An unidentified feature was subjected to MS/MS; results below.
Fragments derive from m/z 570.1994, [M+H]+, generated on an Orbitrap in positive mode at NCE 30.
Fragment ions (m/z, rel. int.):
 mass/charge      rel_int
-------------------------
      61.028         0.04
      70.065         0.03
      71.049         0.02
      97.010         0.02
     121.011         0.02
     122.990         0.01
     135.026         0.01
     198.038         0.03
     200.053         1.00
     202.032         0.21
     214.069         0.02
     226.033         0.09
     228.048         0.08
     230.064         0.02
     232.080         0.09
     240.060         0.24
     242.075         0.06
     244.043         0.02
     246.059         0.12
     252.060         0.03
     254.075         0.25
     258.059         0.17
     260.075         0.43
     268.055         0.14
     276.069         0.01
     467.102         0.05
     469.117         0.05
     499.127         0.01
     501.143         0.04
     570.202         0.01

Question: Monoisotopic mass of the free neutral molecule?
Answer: 569.1919
Question: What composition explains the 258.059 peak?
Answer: C14H12NO2S+
Question: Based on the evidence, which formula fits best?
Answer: C31H31N5O2S2
Question: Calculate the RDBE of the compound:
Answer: 19
Question: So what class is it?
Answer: Benzene and substituted derivatives / Anilides
Question: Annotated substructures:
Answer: amide; methoxy; tertiary amine; benzene ring; pyridine; pyrrolidine; thiazole
Question: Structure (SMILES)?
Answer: COCCCc1sc(-c2ccccc2)nc1C(=O)Nc1ccccc1-c1nc2cc(CN3CCCC3)cnc2s1
